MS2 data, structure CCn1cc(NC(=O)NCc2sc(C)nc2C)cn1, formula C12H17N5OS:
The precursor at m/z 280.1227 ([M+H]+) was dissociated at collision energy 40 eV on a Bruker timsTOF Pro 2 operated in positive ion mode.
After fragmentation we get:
strong (>30%): 169.0438 [C7H9N2OS+]
medium (5-30%): 138.0672 [C6H8N3O+] 127.0456 [C6H9NS+] 126.0378 [C6H8NS+] 114.0380 [C5H8NS+]
weak (<5%): 110.0358 [C4H4N3O+] 85.0116
